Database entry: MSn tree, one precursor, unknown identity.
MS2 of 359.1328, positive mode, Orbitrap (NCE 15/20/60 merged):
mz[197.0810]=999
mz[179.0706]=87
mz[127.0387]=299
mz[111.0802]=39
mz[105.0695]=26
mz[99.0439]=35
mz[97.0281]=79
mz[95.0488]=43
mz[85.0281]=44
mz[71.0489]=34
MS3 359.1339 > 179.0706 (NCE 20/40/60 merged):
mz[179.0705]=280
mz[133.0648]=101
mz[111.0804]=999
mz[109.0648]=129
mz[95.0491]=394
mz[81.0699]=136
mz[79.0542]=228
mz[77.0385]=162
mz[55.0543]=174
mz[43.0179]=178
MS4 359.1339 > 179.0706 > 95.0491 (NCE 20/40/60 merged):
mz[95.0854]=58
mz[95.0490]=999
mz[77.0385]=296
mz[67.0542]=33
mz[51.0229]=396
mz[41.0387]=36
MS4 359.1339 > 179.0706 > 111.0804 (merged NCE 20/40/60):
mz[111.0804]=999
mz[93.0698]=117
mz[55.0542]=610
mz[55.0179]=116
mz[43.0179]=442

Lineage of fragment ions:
C16H23O9+ -(C6H12O6)-> C10H11O3+ -(C4H4O2)-> C6H7O+
C16H23O9+ -(C6H12O6)-> C10H11O3+ -(C3O2)-> C7H11O+
ADDUCT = [M+H]+
FORMULA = C16H22O9
CLASS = Organooxygen compounds / Carbohydrates and carbohydrate conjugates
NAME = Sweroside
SMILES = C=CC1C(OC2OC(CO)C(O)C(O)C2O)OC=C2C(=O)OCCC21
